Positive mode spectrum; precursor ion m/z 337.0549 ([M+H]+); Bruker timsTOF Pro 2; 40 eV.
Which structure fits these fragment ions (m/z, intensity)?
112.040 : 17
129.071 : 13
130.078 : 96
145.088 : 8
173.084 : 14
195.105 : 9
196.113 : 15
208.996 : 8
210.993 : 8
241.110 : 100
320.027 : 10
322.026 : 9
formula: C15H17BrN2O2
name: rac-(1R,2S)-2-(7-bromo-6-methyl-1,2,3,4-tetrahydroisoquinoline-2-carbonyl)cyclopropane-1-carboxamide
smiles: O=C(N)C1CC1C(=O)N1CCc2cc(C)c(Br)cc2C1
